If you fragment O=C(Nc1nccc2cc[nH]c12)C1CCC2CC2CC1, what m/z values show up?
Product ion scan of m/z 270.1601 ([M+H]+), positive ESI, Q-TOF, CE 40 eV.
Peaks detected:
134.072, 100 / 117.046, 19 / 109.102, 7 / 160.051, 5 / 81.071, 2
CCS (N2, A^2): 169.0
